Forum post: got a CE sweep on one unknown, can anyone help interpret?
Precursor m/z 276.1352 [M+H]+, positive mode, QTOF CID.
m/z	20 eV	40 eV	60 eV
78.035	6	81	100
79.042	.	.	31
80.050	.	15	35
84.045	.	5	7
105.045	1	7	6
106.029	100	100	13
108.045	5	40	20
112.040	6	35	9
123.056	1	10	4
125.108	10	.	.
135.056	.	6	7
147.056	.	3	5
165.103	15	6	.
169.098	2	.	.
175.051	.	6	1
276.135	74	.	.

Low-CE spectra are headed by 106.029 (C6H4NO+); high-CE spectra are headed by 78.035 (C5H4N+).
- Major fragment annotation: 165.103 C9H13N2O+; 125.108 C7H13N2+; 123.056 C6H7N2O+; 112.040 C5H6NO2+; 108.045 C6H6NO+; 106.029 C6H4NO+; 80.050 C5H6N+; 79.042 C5H5N+
- Candidate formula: C14H17N3O3
- What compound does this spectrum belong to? N-(1-methyl-2,5-dioxopyrrolidin-3-yl)-N-propylpyridine-3-carboxamide
- Can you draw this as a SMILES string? CCCN(C(=O)c1cccnc1)C1CC(=O)N(C)C1=O
